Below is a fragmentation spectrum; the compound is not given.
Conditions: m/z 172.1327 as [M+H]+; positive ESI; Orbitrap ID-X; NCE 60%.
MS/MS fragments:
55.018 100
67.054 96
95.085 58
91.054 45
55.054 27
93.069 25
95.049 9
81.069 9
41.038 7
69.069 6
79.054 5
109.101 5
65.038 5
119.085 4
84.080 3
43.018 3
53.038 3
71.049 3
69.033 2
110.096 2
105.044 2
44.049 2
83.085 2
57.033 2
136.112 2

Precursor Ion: C9H18NO2+
Fragments: 95.085 C7H11+; 93.069 C7H9+; 67.054 C5H7+; 55.054 C4H7+; 55.018 C3H3O+
Formula: C9H17NO2
Class: Carboxylic acids and derivatives / Amino acids, peptides, and analogues
Groups: carboxylic acid; primary amine
Smiles: NCC1(CC(=O)O)CCCCC1
Name: gabapentin
